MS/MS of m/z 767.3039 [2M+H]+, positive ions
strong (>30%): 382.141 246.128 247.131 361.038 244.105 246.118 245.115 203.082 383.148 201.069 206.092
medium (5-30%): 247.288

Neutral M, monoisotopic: 383.1481. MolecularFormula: C20H21N3O5. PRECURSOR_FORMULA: C40H43N6O10+. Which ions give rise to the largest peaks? 382.141 C20H20N3O5+, 206.092 C10H12N3O2+, 203.082 C11H11N2O2+. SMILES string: CC1C(=O)Nc2cc(C(=O)NCCOc3ccc4c(c3)OCO4)ccc2N1C. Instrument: Bruker timsTOF Pro 2. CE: 60 eV. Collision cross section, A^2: 253.1.
